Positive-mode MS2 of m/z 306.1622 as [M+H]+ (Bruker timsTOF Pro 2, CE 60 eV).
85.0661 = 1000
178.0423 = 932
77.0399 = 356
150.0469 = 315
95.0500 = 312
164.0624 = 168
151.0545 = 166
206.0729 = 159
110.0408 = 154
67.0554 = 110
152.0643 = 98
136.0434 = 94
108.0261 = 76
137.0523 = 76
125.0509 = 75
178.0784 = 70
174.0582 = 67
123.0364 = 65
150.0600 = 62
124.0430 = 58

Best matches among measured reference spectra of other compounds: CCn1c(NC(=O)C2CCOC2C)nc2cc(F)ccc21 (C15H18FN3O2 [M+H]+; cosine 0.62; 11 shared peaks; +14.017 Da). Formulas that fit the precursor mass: C11H23F4N3S (+0.1 ppm), C13H21F2N3O3 (-0.6 ppm), C9H20FN9S (+0.9 ppm), C16H20FN3O2 (+3.2 ppm), C13H24FN3O2S (-7.9 ppm); 22 CHNOPSFCl formulas within 10 ppm. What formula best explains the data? C16H20FN3O2. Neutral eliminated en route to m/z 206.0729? C6H12O. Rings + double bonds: 8. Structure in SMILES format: CCn1c(NC(=O)C2(CCOC)CC2)nc2cc(F)ccc21.
